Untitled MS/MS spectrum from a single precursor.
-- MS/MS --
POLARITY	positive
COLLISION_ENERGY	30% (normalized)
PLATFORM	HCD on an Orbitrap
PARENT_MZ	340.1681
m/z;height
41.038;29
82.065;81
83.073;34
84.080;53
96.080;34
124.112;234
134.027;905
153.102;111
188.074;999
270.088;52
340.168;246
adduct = [M+H]+
formula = C16H25N3O3S
smiles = CC(C)(C)c1ccc(OCC2CCN(S(=O)(=O)C3CC3)C2)nn1
